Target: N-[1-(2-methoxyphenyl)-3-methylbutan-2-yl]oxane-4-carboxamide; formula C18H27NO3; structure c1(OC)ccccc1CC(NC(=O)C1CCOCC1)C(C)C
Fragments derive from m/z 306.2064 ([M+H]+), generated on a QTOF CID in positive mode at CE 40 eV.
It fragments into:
121.065 100
91.054 80
85.065 14
93.070 13
113.060 3
67.054 3
135.081 2
